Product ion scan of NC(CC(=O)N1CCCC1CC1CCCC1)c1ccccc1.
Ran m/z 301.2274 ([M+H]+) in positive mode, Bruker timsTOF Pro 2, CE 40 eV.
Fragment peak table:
> 196.1705 32
> 180.1390 89
> 154.1595 17
> 152.1440 27
> 131.0498 18
> 106.0656 40
> 100.0761 39
> 98.0605 100
> 95.0860 52
> 81.0706 62
> 79.0547 14
> 70.0659 17
Collision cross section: 180.3
